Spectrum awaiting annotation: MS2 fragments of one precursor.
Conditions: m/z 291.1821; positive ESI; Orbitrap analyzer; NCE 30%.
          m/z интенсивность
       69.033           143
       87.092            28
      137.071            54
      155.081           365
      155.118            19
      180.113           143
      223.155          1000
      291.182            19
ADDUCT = [M+H]+
FORMULA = C15H22N4O2
SMILES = CC(C)c1cc(C(=O)N2CCN(C(=O)C3CC3)CC2)n[nH]1
